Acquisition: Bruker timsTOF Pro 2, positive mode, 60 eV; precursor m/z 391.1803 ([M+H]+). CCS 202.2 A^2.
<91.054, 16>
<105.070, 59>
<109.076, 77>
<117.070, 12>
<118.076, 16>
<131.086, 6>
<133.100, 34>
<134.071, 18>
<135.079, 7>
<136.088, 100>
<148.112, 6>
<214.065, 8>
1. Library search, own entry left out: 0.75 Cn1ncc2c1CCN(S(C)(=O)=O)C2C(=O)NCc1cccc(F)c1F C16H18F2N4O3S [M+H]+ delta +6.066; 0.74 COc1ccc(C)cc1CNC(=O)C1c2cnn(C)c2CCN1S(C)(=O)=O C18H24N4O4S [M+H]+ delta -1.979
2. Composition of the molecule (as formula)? C19H26N4O3S
3. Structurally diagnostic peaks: 91.054 = benzyl/tropylium
4. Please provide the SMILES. CC(C)c1ccc(CNC(=O)C2c3cnn(C)c3CCN2S(C)(=O)=O)cc1
